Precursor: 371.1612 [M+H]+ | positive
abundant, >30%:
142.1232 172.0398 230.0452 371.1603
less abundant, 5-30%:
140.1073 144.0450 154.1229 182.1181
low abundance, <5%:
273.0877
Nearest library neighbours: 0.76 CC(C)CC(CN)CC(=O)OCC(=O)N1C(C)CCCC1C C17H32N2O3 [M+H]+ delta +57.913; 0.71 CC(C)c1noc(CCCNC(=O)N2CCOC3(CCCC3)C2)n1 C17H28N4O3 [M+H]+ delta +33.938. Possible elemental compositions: C23H21F3O (-1.4 ppm), C19H27ClO5 (-2.1 ppm), C20H22N2O5 (+2.8 ppm), C12H27ClN6O3S (-4.0 ppm), C14H27FN2O6S (-9.4 ppm); 84 CHNOPSFCl formulas within 10 ppm. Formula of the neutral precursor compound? C20H22N2O5. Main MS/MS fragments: 273.0877 C14H13N2O4+, 230.0452 C12H8NO4+, 182.1181 C10H16NO2+, 172.0398 C10H6NO2+, 154.1229 C9H16NO+, 144.0450 C9H6NO+, 142.1232 C8H16NO+, 140.1073 C8H14NO+. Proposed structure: O=C(OCC(=O)N1CCOC2CCCCC21)c1cc2ccccc2c(=O)[nH]1. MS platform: Bruker timsTOF Pro 2. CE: 20 eV. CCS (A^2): 188.6.
